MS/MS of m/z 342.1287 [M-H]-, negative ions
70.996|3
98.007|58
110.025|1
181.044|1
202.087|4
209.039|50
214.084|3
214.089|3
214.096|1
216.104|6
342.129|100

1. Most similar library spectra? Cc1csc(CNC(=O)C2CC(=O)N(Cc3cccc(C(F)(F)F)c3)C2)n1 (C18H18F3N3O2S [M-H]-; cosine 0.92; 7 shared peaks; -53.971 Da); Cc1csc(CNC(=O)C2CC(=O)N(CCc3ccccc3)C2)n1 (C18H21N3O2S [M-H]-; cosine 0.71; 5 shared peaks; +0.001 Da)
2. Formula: C18H21N3O2S
3. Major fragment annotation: 216.104 C13H14NO2-, 209.039 C9H9N2O2S-, 202.087 C12H12NO2-, 98.007 C4H4NS-
4. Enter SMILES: Cc1ccc(CN2CC(C(=O)NCc3nc(C)cs3)CC2=O)cc1
5. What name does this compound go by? N-[(4-methyl-1,3-thiazol-2-yl)methyl]-1-[(4-methylphenyl)methyl]-5-oxopyrrolidine-3-carboxamide
6. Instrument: Bruker timsTOF Pro 2
7. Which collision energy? 20/40/60 eV combined
8. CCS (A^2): 189.9
